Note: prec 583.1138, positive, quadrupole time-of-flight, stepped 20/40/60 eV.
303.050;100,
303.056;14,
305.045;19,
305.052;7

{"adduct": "[2M+Na]+", "formula": "C13H13ClN2O3", "precursor_ion": "C26H26Cl2N4NaO6+", "rdbe": "8"}
